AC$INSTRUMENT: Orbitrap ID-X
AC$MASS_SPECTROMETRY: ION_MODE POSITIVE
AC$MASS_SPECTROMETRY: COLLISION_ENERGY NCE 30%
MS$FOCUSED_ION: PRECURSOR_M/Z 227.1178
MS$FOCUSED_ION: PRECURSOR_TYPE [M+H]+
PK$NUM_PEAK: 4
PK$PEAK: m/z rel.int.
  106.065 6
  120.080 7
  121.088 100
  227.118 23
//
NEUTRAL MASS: 226.1106
CANDIDATE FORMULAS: C14H14N2O (-0.4 ppm), C6H16ClFN6 (-1.7 ppm), C6H18N4O3S (+2.5 ppm)
FORMULA: C14H14N2O
PRECURSOR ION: C14H15N2O+
FRAGMENTS: 121.088 C8H11N+, 120.080 C8H10N+, 106.065 C7H8N+
GROUPS: ketone, pyridine
SMILES: CC(C)(C(=O)c1cccnc1)c1cccnc1
NAME: metyrapone
